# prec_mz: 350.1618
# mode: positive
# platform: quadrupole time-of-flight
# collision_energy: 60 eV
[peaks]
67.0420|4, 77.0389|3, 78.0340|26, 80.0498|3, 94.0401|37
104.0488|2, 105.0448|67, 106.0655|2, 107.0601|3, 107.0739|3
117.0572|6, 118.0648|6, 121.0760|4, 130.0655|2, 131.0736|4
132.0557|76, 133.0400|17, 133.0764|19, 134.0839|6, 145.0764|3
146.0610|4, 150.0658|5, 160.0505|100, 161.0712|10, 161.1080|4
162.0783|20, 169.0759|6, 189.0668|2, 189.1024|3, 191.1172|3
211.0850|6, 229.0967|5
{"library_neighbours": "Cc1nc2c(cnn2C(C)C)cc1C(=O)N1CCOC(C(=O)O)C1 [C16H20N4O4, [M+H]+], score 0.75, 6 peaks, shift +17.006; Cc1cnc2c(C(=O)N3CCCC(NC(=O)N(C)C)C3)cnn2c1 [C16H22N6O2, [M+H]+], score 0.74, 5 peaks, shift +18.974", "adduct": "[M+H]+", "formula": "C19H19N5O2", "fragments": "161.0712 C9H9N2O+, 160.0505 C8H6N3O+, 133.0764 C8H9N2+, 132.0557 C7H6N3+, 78.0340 C5H4N+", "smiles": "CCN1C(=O)CCc2cc(NC(=O)c3cn4nccc4nc3C)ccc21"}
